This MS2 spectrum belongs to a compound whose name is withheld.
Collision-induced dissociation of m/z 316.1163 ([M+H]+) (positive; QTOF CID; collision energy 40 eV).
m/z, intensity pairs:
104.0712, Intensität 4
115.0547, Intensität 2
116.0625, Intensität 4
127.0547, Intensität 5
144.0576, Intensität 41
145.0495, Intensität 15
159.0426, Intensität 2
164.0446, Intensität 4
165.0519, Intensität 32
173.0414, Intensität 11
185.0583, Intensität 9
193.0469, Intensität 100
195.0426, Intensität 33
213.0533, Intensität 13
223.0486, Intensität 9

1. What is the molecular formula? C15H16F3NO3
2. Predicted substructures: carboxylic acid; amide; benzene ring; trifluoromethyl
3. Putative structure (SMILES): CC(C(=O)O)N(C)C(=O)C1CC1c1ccccc1C(F)(F)F
